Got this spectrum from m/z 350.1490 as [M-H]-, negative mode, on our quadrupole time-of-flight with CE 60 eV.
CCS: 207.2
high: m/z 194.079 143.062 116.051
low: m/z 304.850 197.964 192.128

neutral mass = 351.1558
formula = C18H20F3N3O
groups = amide, benzene ring, imidazole, trifluoromethyl
name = N-{[4-(1H-imidazol-4-yl)phenyl]methyl}-4-(trifluoromethyl)cyclohexane-1-carboxamide
smiles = O=C(NCc1ccc(-c2c[nH]cn2)cc1)C1CCC(C(F)(F)F)CC1
